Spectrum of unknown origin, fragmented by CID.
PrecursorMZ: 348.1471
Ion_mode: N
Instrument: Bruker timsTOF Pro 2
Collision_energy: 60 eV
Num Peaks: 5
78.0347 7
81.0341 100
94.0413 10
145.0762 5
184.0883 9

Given [M-H]-, one obtains M = 348.1471 + 1.0073 = 349.1544 Da.
Of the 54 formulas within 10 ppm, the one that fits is C19H19N5O2 (+1.4 ppm, RDBE 13).
Here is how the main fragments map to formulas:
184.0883 C11H10N3-, loss of C8H8N2O2
94.0413 C4H4N3-, loss of C15H14N2O2
78.0347 C5H4N-, loss of C14H14N4O2
Candidate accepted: Cc1cccc(Cn2nccc2NC(=O)C(=O)NCc2cccnc2)c1, C19H19N5O2.
